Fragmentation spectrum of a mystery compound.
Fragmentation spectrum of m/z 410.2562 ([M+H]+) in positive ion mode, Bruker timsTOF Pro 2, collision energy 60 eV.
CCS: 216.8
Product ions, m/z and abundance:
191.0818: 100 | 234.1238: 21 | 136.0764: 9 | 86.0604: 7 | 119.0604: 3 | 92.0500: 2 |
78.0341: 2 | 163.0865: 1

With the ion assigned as [M+H]+, the free molecule has mass 410.2562 - 1.0073 = 409.2489.
41 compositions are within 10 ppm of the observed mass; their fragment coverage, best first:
C20H32FN5O3 0.0 ppm, 100%
C21H36N3O3P -1.2 ppm, 100%
C22H36ClN3O2 -1.7 ppm, 100%
C23H31N5O2 +2.8 ppm, 100%
C18H32ClN9 +4.9 ppm, 100%
Tie-break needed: C23H31N5O2 = C18H32ClN9 on fragment coverage. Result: C23H31N5O2 (+2.8 ppm, RDBE 11).
So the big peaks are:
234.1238 C12H16N3O2+, loss of C11H16N2
191.0818 C10H11N2O2+, loss of C13H21N3
86.0604 C4H8NO+, loss of C19H24N4O
Identification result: N-{2-[4-(3-methylphenyl)piperazin-1-yl]ethyl}-6-(morpholin-4-yl)pyridine-3-carboxamide (C23H31N5O2) with SMILES Cc1cccc(N2CCN(CCNC(=O)c3ccc(N4CCOCC4)nc3)CC2)c1.
